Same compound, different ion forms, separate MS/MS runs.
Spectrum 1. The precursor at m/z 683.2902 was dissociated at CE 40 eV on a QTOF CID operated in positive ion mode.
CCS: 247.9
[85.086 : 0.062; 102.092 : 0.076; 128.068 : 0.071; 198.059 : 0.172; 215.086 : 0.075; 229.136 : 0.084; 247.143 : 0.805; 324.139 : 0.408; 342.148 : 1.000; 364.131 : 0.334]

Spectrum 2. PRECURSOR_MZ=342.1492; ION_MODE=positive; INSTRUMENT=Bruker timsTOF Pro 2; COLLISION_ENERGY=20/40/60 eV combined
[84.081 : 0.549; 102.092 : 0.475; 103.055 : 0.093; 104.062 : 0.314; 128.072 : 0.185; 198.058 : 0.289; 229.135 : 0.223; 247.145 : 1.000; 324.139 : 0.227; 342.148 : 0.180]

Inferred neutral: 341.1415 from 683.2902 as [2M+H]+; 341.1419 from 342.1492 as [M+H]+
Formula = C15H23N3O4S
Fragments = from the [2M+H]+ precursor, 342.148 C15H24N3O4S+, 247.143 C14H19N2O2+, 198.059 C9H12NO2S+, 102.092 C5H12NO+
Smiles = CNS(=O)(=O)Cc1ccc(CNC(=O)N2CCC(O)CC2)cc1
